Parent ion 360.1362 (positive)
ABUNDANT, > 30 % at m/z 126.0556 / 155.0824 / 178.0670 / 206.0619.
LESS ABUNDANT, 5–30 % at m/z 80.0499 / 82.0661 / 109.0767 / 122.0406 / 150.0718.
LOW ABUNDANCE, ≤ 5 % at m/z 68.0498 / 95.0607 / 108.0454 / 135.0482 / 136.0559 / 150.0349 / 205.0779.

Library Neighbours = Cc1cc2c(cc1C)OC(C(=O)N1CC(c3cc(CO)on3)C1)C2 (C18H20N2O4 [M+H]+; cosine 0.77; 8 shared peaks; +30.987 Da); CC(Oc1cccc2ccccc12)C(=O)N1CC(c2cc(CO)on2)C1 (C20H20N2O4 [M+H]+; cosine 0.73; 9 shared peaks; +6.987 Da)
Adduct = [M+H]+
Neutral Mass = 359.1281
Candidate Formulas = C18H18FN3O4 (+2.2 ppm), C13H18F5N3O3 (+5.8 ppm), C11H27ClN5O2PS (-6.2 ppm), C12H27Cl2N5OS (-6.7 ppm), C17H26ClNO3S (-9.1 ppm); 81 CHNOPSFCl formulas within 10 ppm
Formula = C18H18FN3O4
Smiles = O=C(C1CCN(c2ccc(F)cc2)C1=O)N1CC(c2cc(CO)on2)C1
Name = 1-(4-fluorophenyl)-3-{3-[5-(hydroxymethyl)-1,2-oxazol-3-yl]azetidine-1-carbonyl}pyrrolidin-2-one
Instrument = Bruker timsTOF Pro 2
Collision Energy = 40 eV
Ccs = 187.5
